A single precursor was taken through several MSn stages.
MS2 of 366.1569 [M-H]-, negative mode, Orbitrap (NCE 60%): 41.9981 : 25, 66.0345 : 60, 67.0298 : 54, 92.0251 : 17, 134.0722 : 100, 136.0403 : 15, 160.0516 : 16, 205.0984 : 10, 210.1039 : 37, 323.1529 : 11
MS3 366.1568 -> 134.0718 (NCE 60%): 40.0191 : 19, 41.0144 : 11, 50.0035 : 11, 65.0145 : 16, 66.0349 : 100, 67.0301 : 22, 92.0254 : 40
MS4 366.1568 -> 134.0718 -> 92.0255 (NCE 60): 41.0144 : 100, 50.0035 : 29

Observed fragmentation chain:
C19H20N5O3- -(C12H12N2O3)-> C7H8N3- -(C3H6)-> C4H2N3-
{"formula": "C19H21N5O3", "smiles": "Nc1nc(C2CC2)ncc1C(=O)Nc1cccc(C(=O)N2CCOCC2)c1"}
